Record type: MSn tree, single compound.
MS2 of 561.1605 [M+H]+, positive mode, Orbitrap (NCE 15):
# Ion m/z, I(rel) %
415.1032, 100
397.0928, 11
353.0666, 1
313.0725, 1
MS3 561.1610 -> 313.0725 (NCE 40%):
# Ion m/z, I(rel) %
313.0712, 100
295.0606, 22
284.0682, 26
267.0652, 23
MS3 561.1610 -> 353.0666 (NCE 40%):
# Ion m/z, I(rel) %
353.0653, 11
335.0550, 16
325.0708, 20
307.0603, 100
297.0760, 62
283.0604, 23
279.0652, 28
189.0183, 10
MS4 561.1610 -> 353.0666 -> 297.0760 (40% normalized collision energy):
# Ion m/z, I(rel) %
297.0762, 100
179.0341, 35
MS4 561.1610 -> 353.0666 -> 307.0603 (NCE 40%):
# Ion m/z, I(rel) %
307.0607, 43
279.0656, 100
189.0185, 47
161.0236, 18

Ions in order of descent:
C27H29O13+ -(C10H16O7)-> C17H13O6+
C27H29O13+ -(C8H16O6)-> C19H13O7+ -(C2O2)-> C17H13O5+
C27H29O13+ -(C8H16O6)-> C19H13O7+ -(CH2O2)-> C18H11O5+
Question: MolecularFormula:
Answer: C27H28O13
Question: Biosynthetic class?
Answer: Shikimates and Phenylpropanoids / Flavonoids / Flavones
Question: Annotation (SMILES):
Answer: CC1OC(c2c(O)cc3oc(-c4ccc(O)cc4)cc(=O)c3c2O)C(OC2OC(C)C(O)C(O)C2O)C(O)C1=O
Question: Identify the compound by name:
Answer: Apimaysin
